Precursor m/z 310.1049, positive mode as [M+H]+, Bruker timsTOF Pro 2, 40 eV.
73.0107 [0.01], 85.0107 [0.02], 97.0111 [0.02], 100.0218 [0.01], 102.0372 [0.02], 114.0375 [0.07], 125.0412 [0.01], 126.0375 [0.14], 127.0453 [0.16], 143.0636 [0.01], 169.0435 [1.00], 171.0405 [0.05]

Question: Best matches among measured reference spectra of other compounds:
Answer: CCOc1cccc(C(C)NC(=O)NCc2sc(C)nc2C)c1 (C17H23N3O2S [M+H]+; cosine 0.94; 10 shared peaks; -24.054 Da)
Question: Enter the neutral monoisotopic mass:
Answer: 309.0970
Question: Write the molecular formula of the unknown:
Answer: C14H19N3OS2
Question: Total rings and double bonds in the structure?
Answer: 7
Question: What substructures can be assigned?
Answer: urea, thiophene, thiazole
Question: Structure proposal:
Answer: Cc1nc(C)c(CNC(=O)NC(C)Cc2ccsc2)s1
Question: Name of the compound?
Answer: 1-[(2,4-dimethyl-1,3-thiazol-5-yl)methyl]-3-[1-(thiophen-3-yl)propan-2-yl]urea
